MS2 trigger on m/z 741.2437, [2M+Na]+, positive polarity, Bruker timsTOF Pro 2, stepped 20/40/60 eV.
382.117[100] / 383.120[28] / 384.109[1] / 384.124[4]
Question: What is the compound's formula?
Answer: C21H17N3O3
Question: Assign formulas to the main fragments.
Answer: 382.117 C21H17N3NaO3+
